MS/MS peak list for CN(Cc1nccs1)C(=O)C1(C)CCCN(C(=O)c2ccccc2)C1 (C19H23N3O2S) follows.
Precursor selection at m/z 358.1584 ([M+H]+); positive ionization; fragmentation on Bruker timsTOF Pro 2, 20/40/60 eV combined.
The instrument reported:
77.0392 21
105.0342 100
202.1232 44
230.1182 42
358.1593 16
